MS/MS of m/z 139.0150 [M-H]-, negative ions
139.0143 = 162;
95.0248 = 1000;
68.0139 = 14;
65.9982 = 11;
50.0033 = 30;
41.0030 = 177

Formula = C5H4N2O3
Smiles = O=C(O)c1c[nH]ncc1=O
Instrument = Orbitrap ID-X, MSn scans merged into one pseudo-MS2
Collision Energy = merged NCE 20/30/40/60
